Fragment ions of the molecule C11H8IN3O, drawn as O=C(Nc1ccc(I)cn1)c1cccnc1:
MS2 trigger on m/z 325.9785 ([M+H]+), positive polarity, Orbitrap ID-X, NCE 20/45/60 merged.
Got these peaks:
(325.9785 100) C11H9IN3O+,(80.0492 75) C5H6N+,(221.9411 15),(106.0285 14) C6H4NO+,(78.0337 13) C5H4N+,(307.9680 13) C11H7IN3+,(246.9363 8) C6H4IN2O+,(198.0660 7) C11H8N3O+,(203.9305 7) C5H3IN+,(96.0442 6),(199.0739 6) C11H9N3O+,(170.0713 5) C10H8N3+,(53.0385 4),(183.0552 2) C11H7N2O+
